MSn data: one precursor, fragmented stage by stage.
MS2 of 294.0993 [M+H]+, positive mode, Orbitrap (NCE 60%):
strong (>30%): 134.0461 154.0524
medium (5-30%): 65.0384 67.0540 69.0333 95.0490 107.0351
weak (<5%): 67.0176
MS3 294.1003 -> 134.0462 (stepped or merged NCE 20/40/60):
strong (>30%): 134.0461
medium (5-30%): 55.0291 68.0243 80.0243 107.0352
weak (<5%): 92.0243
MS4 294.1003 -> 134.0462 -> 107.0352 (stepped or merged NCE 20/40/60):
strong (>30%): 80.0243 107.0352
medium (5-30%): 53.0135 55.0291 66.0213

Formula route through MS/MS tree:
C12H13FN5O3+ -(C7H9FO3)-> C5H4N5+ -(CHN)-> C4H3N4+
FORMULA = C12H12FN5O3
NAME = Islatravir
SMILES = C#CC1(CO)OC(n2cnc3c(N)nc(F)nc32)CC1O
